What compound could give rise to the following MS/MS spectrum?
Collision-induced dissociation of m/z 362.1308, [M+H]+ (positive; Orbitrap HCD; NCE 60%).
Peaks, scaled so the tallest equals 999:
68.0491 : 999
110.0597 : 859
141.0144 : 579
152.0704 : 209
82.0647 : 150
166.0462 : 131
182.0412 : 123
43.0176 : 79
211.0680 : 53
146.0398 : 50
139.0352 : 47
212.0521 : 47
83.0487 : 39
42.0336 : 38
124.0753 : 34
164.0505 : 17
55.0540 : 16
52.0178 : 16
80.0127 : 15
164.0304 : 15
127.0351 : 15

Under [M+H]+, neutral M equals 362.1308 - 1.0073 = 361.1235 Da.
46 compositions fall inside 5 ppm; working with C18H17F2N3O3 (-0.8 ppm; RDBE 11).
The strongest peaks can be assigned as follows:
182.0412 C9H6F2NO+, loss of C9H12N2O2
166.0462 C9H6F2N+, loss of C9H12N2O3
152.0704 C8H10NO2+, loss of C10H8F2N2O
110.0597 C6H8NO+, loss of C12H10F2N2O2
82.0647 C5H8N+, loss of C13H10F2N2O3
68.0491 C4H6N+, loss of C14H12F2N2O3
43.0176 C2H3O+, loss of C16H15F2N3O2
Pieces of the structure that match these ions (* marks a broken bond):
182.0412 *c1cc(-c2ccc(F)cc2F)on1
152.0704 *C(=O)CCc1c(C)noc1C
110.0597 *Cc1c(C)noc1C
We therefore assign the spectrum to Cc1noc(C)c1CCC(=O)NCc1cc(-c2ccc(F)cc2F)on1, a compound of formula C18H17F2N3O3.
